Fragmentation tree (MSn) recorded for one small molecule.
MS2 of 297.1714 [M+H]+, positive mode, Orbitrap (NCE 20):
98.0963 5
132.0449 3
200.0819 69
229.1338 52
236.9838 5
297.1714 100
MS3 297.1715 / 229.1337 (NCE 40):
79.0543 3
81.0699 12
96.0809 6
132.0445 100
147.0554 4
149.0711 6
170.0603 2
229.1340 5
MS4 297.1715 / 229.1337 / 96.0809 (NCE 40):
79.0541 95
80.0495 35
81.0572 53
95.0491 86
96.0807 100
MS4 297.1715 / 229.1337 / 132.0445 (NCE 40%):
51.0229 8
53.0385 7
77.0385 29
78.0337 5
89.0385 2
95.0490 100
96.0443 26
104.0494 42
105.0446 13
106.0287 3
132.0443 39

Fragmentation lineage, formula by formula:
C17H21N4O+, minus C3H4N2 gives C14H17N2O+, minus C8H7NO gives C6H10N+
C17H21N4O+, minus C3H4N2 gives C14H17N2O+, minus C6H11N gives C8H6NO+
{"formula": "C17H20N4O", "smiles": "O=C(Nc1cccc(Cn2ccnc2)c1)N1C2CCC1CC2"}
